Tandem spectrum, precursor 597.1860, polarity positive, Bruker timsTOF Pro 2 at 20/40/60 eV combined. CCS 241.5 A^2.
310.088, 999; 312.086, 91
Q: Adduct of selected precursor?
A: [2M+Na]+
Q: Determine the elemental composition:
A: C16H17NO2S
